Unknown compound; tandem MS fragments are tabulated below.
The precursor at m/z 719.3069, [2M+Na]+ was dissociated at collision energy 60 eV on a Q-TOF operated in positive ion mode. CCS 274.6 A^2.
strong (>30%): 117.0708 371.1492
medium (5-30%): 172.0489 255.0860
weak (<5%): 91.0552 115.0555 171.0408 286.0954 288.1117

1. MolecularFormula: C20H20N4O2
2. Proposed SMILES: Cn1ccc(-c2cc(C(=O)N(C3CC3)C3CCc4ccccc43)no2)n1
